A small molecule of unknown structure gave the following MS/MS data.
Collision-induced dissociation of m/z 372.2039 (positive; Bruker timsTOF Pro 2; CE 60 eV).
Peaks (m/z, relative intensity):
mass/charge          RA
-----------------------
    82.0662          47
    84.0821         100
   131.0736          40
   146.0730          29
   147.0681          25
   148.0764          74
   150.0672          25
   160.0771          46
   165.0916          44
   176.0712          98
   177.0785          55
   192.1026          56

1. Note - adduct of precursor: [M+H]+
2. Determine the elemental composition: C19H25N5O3
3. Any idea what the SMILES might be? COc1cc2c(cc1OC)CN(C(=O)c1cn(C3CCNCC3)nn1)CC2
